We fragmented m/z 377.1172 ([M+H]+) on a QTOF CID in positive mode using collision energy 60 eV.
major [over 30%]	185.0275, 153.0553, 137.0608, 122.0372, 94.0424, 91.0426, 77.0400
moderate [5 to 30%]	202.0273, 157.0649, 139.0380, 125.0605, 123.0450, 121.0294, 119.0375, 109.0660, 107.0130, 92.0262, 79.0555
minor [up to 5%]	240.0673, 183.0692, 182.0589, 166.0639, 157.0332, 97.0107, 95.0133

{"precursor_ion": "C18H21N2O5S+", "formula": "C18H20N2O5S", "smiles": "c1ccc(C(=O)NC2CC2)cc1NS(=O)(=O)c1ccc(OC)c(OC)c1"}
